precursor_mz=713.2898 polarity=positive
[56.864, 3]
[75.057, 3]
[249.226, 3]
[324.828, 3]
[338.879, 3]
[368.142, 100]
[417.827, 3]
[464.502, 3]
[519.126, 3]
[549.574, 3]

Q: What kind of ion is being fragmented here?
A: [2M+Na]+
Q: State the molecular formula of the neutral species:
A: C18H23N3O2S
Q: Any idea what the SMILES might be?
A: c1(SCCN2CCOC(C)C2)nc(=O)c(C)c(-c2ccccc2)[nH]1
Q: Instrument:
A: Bruker timsTOF Pro 2
Q: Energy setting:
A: 20 eV
Q: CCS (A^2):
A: 272.8
